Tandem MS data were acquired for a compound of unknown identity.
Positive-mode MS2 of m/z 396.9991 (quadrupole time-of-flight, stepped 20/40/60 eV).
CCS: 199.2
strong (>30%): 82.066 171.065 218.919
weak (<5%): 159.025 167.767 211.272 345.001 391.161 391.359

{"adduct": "[M+H]+", "precursor_ion": "C13H19BrClN2O3S+", "formula": "C13H18BrClN2O3S", "groups": "methoxy, secondary amine, sulfonamide, benzene ring, piperidine, aryl chloride, aryl bromide", "name": "1-(2-bromo-5-chloro-4-methoxybenzenesulfonyl)-N-methylpiperidin-4-amine", "smiles": "CNC1CCN(S(=O)(=O)c2cc(Cl)c(OC)cc2Br)CC1"}
